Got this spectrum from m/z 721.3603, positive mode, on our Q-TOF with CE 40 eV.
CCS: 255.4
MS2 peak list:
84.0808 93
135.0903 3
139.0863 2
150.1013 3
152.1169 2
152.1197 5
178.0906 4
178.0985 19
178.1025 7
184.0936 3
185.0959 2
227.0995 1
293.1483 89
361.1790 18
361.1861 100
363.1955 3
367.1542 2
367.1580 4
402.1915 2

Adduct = [2M+H]+
Formula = C19H22F2N4O
Precursor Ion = C38H45F4N8O2+
Fragments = 150.1013 C8H12N3+, 84.0808 C5H10N+
Name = N-{[1-(2,4-difluorophenyl)cyclopropyl]methyl}-2-(1H-pyrazol-4-yl)piperidine-1-carboxamide
Smiles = O=C(NCC1(c2ccc(F)cc2F)CC1)N1CCCCC1c1cn[nH]c1
